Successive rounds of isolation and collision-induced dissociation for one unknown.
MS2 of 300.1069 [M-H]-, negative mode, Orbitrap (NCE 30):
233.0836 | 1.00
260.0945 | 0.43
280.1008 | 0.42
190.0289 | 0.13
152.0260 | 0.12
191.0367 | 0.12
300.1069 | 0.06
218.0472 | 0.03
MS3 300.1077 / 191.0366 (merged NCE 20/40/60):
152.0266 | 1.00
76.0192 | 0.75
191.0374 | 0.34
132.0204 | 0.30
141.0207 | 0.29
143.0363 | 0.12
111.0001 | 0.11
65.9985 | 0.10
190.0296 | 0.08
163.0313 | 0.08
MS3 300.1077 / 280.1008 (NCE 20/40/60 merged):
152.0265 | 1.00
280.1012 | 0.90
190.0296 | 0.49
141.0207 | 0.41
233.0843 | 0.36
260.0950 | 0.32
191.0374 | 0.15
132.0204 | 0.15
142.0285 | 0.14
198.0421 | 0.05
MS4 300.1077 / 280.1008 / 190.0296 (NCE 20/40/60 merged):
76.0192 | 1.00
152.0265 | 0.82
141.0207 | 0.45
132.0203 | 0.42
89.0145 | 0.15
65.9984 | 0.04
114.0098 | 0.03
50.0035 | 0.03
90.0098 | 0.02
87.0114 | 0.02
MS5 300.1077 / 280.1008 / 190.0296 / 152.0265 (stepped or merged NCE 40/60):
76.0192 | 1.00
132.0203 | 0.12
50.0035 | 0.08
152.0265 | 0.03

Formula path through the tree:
C12H13F3N5O-, minus FH gives C12H12F2N5O-
FORMULA	C12H14F3N5O
SMILES	Cc1[nH]nc(C(F)(F)F)c1C(=O)Nc1cnn(C(C)C)c1
